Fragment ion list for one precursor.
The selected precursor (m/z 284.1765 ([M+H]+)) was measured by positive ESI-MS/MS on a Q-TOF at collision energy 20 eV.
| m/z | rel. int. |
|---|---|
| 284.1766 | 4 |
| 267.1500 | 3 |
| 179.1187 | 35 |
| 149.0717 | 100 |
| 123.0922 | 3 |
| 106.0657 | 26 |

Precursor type [M+H]+; M(neutral) = 284.1765 - 1.0073 = 283.1692 Da.
Entry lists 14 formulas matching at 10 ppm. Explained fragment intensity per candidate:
C14H22FN3O2 -1.3 ppm, 98%
C9H23ClFN7 +1.7 ppm, 83%
C17H21N3O +2.7 ppm, 100%
C14H25N3OS -9.2 ppm, 98%
Most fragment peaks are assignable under C17H21N3O, so it is kept (+2.7 ppm, RDBE 9).
Given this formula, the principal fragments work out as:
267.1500 C17H19N2O+, loss of ammonia (H3N)
179.1187 C10H15N2O+, loss of C7H7N
149.0717 C8H9N2O+, loss of C9H13N
106.0657 C7H8N+, loss of C10H14N2O
Fragment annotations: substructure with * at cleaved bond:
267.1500 *C(c1ccccc1)C(C)C(=O)NCCc1ccccn1
149.0717 *C(=O)NCCc1ccccn1
Result: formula C17H21N3O, SMILES CC(C(=O)NCCc1ccccn1)C(N)c1ccccc1
